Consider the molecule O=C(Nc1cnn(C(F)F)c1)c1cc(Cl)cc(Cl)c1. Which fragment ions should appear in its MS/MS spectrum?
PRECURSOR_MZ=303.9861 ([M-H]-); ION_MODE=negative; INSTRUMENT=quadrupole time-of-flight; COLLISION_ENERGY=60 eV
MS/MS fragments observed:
64.006 223 C3N2-
65.015 189 C3HN2-
65.998 230
90.010 188 C4N3-
92.026 999 C4H2N3-
108.021 299 C4H2N3O-
137.014 123
208.969 40
236.962 153 C10H3Cl2N2O-
